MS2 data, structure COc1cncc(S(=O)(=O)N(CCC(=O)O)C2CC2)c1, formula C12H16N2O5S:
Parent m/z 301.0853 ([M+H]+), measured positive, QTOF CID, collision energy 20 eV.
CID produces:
301.0858|999 C12H17N2O5S+
241.0646|898 C10H13N2O3S+
225.0798|70
174.0226|134 C6H8NO3S+
138.9953|78 C5H3N2OS+
129.0790|163 C6H11NO2+
128.0714|145 C6H10NO2+
